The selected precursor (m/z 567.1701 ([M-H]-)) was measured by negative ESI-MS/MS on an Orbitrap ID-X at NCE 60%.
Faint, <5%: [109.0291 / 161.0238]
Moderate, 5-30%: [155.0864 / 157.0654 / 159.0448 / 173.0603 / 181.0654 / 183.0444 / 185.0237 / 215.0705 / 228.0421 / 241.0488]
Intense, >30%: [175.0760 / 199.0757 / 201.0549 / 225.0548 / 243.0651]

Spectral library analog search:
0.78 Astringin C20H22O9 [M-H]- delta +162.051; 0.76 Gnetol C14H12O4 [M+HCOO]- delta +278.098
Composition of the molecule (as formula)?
C26H32O14
Unsaturation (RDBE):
11
Molecule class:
Stilbenes / Stilbene glycosides
Which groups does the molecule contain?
phenol, alcohol, glycoside, benzene ring
Give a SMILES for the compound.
C(=Cc1ccc(OC2OC(CO)C(O)C(O)C2O)cc1O)c1cc(O)cc(OC2OC(CO)C(O)C(O)C2O)c1
Which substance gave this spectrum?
Mulberroside A
